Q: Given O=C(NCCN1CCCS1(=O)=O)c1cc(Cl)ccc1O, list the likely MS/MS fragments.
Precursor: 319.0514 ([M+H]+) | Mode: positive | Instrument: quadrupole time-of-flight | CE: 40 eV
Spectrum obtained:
Mass|INTENSITY
99.000|69
126.996|113
148.044|823
154.990|1000
165.070|446
198.033|314
CCS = 166.8
